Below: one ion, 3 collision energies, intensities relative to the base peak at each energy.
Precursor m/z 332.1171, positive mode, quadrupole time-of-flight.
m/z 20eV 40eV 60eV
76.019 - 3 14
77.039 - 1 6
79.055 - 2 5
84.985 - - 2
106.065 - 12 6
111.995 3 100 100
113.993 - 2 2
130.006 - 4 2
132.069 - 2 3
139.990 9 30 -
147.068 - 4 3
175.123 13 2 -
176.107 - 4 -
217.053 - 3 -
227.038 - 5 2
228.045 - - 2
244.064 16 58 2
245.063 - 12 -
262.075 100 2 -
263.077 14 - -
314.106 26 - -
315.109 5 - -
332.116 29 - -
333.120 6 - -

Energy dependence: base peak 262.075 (C13H13ClN3O+) at low CE -> 111.995 (C5H3ClN+) at high CE.
ADDUCT: [M+H]+
FORMULA: C17H18ClN3O2
SMILES: CCCC(=O)Nc1cccc(NC(=O)c2ccc(Cl)cn2)c1C
